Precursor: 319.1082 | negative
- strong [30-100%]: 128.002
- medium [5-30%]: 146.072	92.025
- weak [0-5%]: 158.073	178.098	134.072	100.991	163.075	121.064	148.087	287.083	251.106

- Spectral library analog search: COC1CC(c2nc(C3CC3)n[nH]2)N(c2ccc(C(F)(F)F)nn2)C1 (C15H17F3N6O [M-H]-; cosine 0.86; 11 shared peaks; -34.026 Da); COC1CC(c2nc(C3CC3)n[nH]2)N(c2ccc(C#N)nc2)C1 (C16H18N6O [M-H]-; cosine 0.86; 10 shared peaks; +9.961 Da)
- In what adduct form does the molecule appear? [M-H]-
- Which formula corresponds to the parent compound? C14H17ClN6O
- State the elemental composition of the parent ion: C14H16ClN6O-
- What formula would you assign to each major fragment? 178.098 C9H12N3O-; 158.073 C9H8N3-; 146.072 C8H8N3-; 128.002 C4H3ClN3-; 92.025 C4H2N3-
- Which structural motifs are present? methoxy, pyrrolidine, pyrimidine, aryl chloride
- Propose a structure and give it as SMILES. COC1CC(c2nc(C3CC3)n[nH]2)N(c2ncc(Cl)cn2)C1
- Instrument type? Bruker timsTOF Pro 2
- Which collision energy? 40 eV
- Collision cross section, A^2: 179.8
